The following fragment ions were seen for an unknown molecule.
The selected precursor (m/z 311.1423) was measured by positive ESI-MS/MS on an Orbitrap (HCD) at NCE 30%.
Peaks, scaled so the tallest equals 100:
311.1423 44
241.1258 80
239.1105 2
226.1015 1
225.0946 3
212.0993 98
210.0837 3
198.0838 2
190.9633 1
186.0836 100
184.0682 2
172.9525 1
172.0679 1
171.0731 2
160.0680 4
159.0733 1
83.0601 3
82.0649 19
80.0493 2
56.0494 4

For [M+H]+ the neutral molecule weighs 311.1423 - 1.0073 = 310.1350.
Elemental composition C13H16F2N6O (-1.1 ppm, RDBE 8), picked from 18 formulas within 5 ppm.
Fragments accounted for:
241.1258 C11H15F2N4+, loss of C2H2N2O
225.0946 C10H11F2N4+, loss of C3H6N2O
212.0993 C10H12F2N3+, loss of C3H5N3O
186.0836 C8H10F2N3+, loss of C5H7N3O
160.0680 C6H8F2N3+, loss of C7H9N3O
82.0649 C5H8N+, loss of C8H9F2N5O
56.0494 C3H6N+, loss of C10H11F2N5O
Fragment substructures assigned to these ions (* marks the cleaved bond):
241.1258 *CN1CCN(c2cc(C(F)F)nc(C)n2)CC1
225.0946 *N1CCN(c2cc(C(F)F)nc(C)n2)CC1
212.0993 *CCN(CC*)c1cc(C(F)F)nc(C)n1
160.0680 *N(*)c1cc(C(F)F)nc(C)n1
The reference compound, Cc1nc(C(F)F)cc(N2CCN(Cc3ncon3)CC2)n1, has the formula C13H16F2N6O.
